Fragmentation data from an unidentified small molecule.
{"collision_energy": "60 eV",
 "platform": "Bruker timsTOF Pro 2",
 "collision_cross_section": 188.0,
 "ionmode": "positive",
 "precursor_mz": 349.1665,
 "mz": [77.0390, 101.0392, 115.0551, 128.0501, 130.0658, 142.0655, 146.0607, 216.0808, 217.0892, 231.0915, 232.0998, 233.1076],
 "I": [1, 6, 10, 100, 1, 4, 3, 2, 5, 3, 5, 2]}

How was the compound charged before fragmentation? [M+H]+. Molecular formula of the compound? C20H20N4O2. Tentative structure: c12ccccc1ccnc2C(=O)Nc1cc(C(N)=O)ccc1CN(C)C.
